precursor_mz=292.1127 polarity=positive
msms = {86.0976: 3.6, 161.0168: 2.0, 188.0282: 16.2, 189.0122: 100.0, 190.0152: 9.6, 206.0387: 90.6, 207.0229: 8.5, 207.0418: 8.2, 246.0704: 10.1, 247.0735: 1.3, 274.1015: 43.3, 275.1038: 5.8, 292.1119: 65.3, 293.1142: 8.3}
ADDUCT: [M+H]+
FORMULA: C14H17N3O2S
FRAGMENTS: 274.1015 C14H16N3OS+, 246.0704 C12H12N3OS+, 206.0387 C9H8N3OS+, 189.0122 C9H5N2OS+, 188.0282 C9H6N3S+
RDBE: 8
SMILES: CCC(CCO)NC(=O)c1csc(-c2ccccn2)n1
INSTRUMENT: Bruker timsTOF Pro 2
COLLISION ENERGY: 20 eV
CCS: 168.4
